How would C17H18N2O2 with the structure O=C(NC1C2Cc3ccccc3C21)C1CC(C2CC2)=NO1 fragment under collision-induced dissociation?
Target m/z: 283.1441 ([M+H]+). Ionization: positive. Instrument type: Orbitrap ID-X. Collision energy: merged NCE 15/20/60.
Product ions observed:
# m/z	Height	assignment
41.0384	47	C3H5+
110.0598	46	C6H8NO+
128.0616	289	C10H8+
129.0696	1000	C10H9+
145.0645	57
146.0962	146	C10H12N+
155.0814	88	C7H11N2O2+
169.1012	133
224.0487	57
283.1449	118	C17H19N2O2+
